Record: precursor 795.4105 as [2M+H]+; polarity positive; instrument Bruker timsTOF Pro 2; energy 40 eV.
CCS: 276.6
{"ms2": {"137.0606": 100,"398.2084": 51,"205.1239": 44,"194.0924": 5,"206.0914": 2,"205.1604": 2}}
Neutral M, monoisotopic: 397.2002
What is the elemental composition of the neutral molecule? C22H27N3O4
Putative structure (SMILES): C1(Oc2ccc(CNC(=O)c3ncoc3C3C4CNC3C4)cc2OC)CCCC1
Identify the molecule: 5-{2-azabicyclo[2.1.1]hexan-5-yl}-N-{[4-(cyclopentyloxy)-3-methoxyphenyl]methyl}-1,3-oxazole-4-carboxamide
